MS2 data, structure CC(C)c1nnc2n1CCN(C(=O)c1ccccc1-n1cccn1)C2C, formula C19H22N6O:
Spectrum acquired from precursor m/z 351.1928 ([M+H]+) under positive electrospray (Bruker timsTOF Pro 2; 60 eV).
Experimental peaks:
89.039 156 C7H5+
116.050 389 C8H6N+
130.030 129 C8H4NO+
143.061 78 C9H7N2+
144.045 192 C9H6NO+
145.041 177
153.045 76 C10H5N2+
171.056 999 C10H7N2O+
Collision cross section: 178.6
